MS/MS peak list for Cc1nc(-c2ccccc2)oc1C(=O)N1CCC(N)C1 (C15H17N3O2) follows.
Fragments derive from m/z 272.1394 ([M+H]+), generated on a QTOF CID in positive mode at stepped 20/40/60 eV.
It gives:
strong (>30%): 104.0502 130.0659 186.0555 272.1398
medium (5-30%): 77.0396 105.0342 113.0714 158.0608 160.0765
weak (<5%): 85.0403 89.0390 255.1132
CCS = 164.6
